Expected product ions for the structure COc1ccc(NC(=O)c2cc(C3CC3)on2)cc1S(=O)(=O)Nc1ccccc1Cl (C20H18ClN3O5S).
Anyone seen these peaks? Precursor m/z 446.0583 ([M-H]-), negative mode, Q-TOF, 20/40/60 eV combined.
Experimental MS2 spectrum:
m/z: 446.059 337.007 257.013 126.012 108.045 125.004 229.018 222.044 294.995 221.034 320.973
Int.: 1.00 0.67 0.17 0.17 0.10 0.10 0.08 0.07 0.06 0.04 0.03
assignment: [C20H17ClN3O5S-] - - [C6H5ClN-] [C6H6NO-] - - - - - [C13H6ClN2O4S-]
CCS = 208.0
